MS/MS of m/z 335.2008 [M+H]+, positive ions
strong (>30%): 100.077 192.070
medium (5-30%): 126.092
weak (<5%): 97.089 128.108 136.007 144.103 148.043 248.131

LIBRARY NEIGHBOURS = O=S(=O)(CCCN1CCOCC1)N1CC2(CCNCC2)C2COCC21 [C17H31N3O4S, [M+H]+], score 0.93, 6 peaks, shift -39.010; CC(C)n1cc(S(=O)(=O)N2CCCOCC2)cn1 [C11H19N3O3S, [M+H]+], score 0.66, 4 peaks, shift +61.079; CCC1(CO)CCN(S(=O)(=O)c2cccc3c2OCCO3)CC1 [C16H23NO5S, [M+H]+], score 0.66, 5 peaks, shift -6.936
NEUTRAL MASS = 334.1926
CANDIDATE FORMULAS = C13H24F2N6O2 (+1.9 ppm), C15H30N2O4S (+2.7 ppm), C19H22N6 (+8.8 ppm), C11H23F5N6 (+9.2 ppm); 28 CHNOPSFCl formulas within 10 ppm
FORMULA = C15H30N2O4S
PRECURSOR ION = C15H31N2O4S+
FRAGMENTS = 192.070 C7H14NO3S+; 128.108 C7H14NO+; 126.092 C7H12NO+; 100.077 C5H10NO+
GROUPS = tertiary amine; sulfonamide; morpholine
SMILES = CC(C)(C)C1CN(S(=O)(=O)CCCN2CCOCC2)CCO1
INSTRUMENT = Bruker timsTOF Pro 2
COLLISION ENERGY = 40 eV
CCS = 182.7
